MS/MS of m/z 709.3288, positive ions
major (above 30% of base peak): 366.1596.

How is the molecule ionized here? [2M+Na]+
Molecular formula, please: C19H22FN3O2
Instrument: Bruker timsTOF Pro 2
Which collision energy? stepped 20/40/60 eV
CCS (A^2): 263.9
